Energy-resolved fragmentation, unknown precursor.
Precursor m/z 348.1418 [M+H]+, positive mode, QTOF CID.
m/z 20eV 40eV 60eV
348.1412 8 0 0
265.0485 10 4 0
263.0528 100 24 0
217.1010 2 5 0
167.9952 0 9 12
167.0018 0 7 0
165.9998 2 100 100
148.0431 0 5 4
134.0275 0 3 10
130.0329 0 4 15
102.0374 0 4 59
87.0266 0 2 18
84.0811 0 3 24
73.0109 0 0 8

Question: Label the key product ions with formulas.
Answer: 263.0528 C9H15N2O3S2+; 130.0329 C5H8NOS+; 102.0374 C4H8NS+; 87.0266 C4H7S+; 84.0811 C5H10N+
Question: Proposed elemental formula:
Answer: C14H25N3O3S2
Question: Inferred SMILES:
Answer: O=C(C1CCCN1S(=O)(=O)N1CCCCC1)N1CCSCC1
